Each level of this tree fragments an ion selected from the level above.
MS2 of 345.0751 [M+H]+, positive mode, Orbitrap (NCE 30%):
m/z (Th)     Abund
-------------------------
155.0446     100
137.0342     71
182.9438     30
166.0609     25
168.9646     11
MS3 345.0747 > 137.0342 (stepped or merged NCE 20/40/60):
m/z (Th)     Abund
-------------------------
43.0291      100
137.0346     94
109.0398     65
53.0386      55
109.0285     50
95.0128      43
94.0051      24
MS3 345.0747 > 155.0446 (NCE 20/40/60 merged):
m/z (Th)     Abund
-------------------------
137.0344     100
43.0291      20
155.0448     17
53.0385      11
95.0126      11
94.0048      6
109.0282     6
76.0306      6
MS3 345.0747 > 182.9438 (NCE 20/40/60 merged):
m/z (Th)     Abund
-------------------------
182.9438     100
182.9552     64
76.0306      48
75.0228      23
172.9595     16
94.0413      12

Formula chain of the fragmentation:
C16H14ClN4O3+ -(C10H9ClN2O)-> C6H5N2O2+
{"formula": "C16H13ClN4O3", "smiles": "Cn1nc(C(=O)NCc2cc(-c3ccc(Cl)cc3)on2)ccc1=O"}
